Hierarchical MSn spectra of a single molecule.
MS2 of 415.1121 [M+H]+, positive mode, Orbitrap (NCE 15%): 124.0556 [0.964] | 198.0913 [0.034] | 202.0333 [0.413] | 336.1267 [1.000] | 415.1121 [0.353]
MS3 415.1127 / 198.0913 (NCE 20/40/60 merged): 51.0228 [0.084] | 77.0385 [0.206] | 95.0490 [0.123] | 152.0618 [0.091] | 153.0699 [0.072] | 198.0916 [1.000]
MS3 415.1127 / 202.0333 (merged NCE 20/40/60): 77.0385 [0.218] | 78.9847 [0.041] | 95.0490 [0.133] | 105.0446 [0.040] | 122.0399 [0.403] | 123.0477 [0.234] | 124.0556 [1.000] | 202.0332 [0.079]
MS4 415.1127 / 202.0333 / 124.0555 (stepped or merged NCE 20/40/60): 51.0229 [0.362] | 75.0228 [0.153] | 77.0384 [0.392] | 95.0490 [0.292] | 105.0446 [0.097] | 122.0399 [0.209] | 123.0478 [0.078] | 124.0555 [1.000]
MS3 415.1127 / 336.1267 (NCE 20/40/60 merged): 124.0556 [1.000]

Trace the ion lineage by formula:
C21H20FN2O4S+, minus C8H8FNO3S gives C13H12NO+
C21H20FN2O4S+, minus C13H11NO2 gives C8H9FNO2S+, minus CH2O2S gives C7H7FN+
C21H20FN2O4S+, minus CH3O2S gives C20H17FN2O2+
Q: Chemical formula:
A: C21H19FN2O4S
Q: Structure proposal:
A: CS(=O)(=O)N(CC(=O)Nc1ccc(Oc2ccccc2)cc1)c1ccccc1F
